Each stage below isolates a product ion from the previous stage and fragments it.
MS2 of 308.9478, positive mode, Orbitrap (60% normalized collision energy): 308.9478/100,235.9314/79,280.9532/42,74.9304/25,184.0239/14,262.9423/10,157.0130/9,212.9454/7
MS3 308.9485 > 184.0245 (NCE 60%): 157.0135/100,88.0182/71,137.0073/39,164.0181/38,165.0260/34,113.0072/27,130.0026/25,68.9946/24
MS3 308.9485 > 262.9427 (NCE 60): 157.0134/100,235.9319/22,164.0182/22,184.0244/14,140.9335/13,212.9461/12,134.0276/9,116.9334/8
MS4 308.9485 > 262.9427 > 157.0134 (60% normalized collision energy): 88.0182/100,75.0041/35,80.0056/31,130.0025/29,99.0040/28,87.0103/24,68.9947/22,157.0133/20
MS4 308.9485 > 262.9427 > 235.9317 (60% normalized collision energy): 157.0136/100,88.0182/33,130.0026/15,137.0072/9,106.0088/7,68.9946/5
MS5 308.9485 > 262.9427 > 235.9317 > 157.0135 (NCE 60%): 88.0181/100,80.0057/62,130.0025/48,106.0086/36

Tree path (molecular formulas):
C9H5BrF3N2O2+ -(CH2BrO2)-> C8H3F3N2+
C9H5BrF3N2O2+ -(CH2O2)-> C8H3BrF3N2+ -(CHN)-> C7H2BrF3N+
adduct	[M+H]+
formula	C9H4BrF3N2O2
smiles	O=C(O)c1cn2cc(Br)cc(C(F)(F)F)c2n1
